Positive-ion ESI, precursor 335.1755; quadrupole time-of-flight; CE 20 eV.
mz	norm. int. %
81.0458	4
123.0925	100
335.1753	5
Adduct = [M+H]+
Neutral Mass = 334.1673
Formula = C16H23ClN6
Groups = tertiary amine, pyrazole, pyrimidine, aryl chloride
Smiles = CCCn1cc(CN2CCCN(c3ncc(Cl)cn3)CC2)cn1
Name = 1-(5-chloropyrimidin-2-yl)-4-[(1-propyl-1H-pyrazol-4-yl)methyl]-1,4-diazepane
